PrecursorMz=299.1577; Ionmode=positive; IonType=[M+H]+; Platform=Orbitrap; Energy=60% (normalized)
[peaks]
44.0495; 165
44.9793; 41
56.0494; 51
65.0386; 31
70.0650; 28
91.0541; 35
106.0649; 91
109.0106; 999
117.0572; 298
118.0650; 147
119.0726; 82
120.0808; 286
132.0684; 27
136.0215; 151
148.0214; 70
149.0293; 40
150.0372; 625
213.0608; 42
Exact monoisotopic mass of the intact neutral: 298.1504. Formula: C18H22N2S. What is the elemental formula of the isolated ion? C18H23N2S+. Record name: Vortioxetine. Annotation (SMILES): c1(Sc2ccc(C)cc2C)ccccc1N1CCNCC1.
